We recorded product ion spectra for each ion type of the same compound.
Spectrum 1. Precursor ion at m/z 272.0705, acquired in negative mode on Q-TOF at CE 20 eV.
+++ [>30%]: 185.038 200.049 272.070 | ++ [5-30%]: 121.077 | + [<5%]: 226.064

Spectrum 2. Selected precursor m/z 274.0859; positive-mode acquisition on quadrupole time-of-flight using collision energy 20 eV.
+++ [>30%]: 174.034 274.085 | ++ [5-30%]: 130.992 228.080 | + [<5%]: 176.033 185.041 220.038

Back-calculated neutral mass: 273.0778 from 272.0705 as [M-H]-, 273.0786 from 274.0859 as [M+H]+.
1. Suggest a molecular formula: C10H15N3O4S
2. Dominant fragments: from the [M-H]- precursor, 200.049 C7H10N3O2S-, 185.038 C7H9N2O2S-, 121.077 C7H9N2-
3. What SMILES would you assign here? CC(NS(=O)(=O)c1cnn(CC2CC2)c1)C(=O)O
